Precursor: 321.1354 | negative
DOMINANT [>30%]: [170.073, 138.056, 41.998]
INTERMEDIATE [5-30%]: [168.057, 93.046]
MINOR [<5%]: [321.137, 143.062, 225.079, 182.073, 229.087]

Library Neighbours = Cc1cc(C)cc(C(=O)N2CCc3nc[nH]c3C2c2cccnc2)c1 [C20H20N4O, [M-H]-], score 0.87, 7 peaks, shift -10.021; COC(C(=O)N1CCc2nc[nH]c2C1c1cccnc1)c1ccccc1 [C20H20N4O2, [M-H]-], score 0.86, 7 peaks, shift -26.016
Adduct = [M-H]-
Formula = C18H18N4O2
Groups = amide; pyridine; furan; imidazole
Smiles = Cc1cc(C(=O)N2CCc3[nH]cnc3C2c2cccnc2)oc1C
Instrument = Orbitrap ID-X
Collision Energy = NCE 30
